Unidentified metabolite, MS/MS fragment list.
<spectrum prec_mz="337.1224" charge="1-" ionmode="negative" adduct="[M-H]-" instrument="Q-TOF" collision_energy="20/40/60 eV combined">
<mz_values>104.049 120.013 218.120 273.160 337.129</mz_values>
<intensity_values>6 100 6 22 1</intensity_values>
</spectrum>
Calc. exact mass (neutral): 338.1300. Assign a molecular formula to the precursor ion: C16H21N2O4S-. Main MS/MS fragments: 218.120 C13H16NO2-; 120.013 C3H6NO2S-; 104.049 C7H6N-. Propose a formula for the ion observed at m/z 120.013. C3H6NO2S-. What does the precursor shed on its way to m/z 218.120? C3H5NO2S. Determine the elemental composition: C16H22N2O4S. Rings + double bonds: 7. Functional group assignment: amide; sulfonamide; benzene ring. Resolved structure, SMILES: C=CCNS(=O)(=O)Cc1ccc(NC(=O)C2CCOCC2)cc1.
